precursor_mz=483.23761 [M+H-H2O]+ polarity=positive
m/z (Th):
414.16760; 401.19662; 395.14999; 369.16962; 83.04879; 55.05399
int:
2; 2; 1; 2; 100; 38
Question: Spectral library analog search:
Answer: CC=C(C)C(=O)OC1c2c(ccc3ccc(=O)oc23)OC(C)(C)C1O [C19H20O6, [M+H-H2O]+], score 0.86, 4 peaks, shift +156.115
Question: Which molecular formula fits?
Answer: C28H36O8
Question: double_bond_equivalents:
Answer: 11
Question: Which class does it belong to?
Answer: Tannins
Question: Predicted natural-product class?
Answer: Shikimates and Phenylpropanoids / Lignans / Dibenzocyclooctadienes lignans
Question: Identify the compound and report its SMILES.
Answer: CC=C(C)C(=O)Oc1c(OC)c(OC)cc2c1-c1c(cc(OC)c(OC)c1OC)CC(C)(O)C(C)C2
Question: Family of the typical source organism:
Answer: Schisandraceae
Question: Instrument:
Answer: Orbitrap ID-X
Question: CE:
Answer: NCE 30
